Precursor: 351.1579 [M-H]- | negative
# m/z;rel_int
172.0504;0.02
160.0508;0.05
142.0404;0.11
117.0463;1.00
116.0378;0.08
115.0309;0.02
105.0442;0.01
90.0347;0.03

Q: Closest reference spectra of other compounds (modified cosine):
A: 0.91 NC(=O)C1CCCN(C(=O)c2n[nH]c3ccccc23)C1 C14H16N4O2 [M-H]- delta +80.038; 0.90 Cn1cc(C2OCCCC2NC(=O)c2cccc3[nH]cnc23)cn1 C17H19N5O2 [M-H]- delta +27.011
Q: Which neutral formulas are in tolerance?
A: C18H20N6O2 (+1.1 ppm), C15H21FN6O3 (-2.1 ppm), C11H25FN8S2 (+6.9 ppm), C19H25FO5 (-9.7 ppm); 60 CHNOPSFCl formulas within 10 ppm
Q: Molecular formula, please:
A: C18H20N6O2
Q: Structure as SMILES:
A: c1ccc(C(=O)NCC2CC(=O)N(C)C2c2cnn(C)c2)c2nc[nH]c12
Q: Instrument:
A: Bruker timsTOF Pro 2
Q: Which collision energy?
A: 60 eV
Q: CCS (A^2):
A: 179.8
